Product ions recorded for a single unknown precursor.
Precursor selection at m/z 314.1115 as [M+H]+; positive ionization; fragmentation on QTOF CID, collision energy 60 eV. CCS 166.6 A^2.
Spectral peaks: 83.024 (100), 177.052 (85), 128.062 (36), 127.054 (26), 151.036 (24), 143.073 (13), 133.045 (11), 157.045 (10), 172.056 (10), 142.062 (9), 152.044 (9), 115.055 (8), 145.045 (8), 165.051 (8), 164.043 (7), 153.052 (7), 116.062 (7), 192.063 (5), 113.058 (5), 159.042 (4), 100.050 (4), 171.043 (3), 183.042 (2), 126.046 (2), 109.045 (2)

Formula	C14H14F3N3O2
Smiles	Cc1nnc(N2CC(O)CC2c2cccc(C(F)(F)F)c2)o1
